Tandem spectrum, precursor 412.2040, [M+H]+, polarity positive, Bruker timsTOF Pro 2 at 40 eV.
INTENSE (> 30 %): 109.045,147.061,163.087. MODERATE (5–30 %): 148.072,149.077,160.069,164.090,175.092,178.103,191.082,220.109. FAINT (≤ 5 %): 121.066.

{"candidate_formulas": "C14H29N5O9 (+0.5 ppm), C23H26FN3O3 (+2.2 ppm), C13H24F3N9O3 (+3.2 ppm), C17H28F3N3O5 (-3.4 ppm), C14H30ClN7O5 (-7.2 ppm); 90 CHNOPSFCl formulas within 10 ppm", "formula": "C23H26FN3O3", "smiles": "c1(CNC2(Cc3ccc(F)cc3)CCOCC2)nc(-c2ccc(C)c(OC)c2)no1"}
